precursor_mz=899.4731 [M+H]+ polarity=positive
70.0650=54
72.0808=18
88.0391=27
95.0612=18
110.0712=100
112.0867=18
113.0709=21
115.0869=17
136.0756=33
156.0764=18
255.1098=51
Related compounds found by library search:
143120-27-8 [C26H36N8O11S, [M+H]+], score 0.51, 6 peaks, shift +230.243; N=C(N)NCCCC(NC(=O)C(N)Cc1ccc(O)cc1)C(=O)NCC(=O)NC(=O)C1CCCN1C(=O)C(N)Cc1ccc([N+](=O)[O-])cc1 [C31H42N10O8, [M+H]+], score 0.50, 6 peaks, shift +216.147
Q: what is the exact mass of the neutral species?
898.4661
So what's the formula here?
C41H62N12O11
Q: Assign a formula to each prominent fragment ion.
136.0756 C8H10NO+, 110.0712 C5H8N3+, 88.0391 C3H6NO2+, 72.0808 C4H10N+, 70.0650 C4H8N+
Present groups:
carboxylic acid; amide; phenol; primary amine; guanidine; benzene ring; pyrrolidine
Give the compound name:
Angiotensin (1-7)
Structure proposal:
CCC(C)C(NC(=O)C(Cc1ccc(O)cc1)NC(=O)C(NC(=O)C(CCCN=C(N)N)NC(=O)C(N)CC(=O)O)C(C)C)C(=O)NC(Cc1cnc[nH]1)C(=O)N1CCCC1C(=O)O
Which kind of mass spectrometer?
Orbitrap ID-X
Energy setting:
60% (normalized)
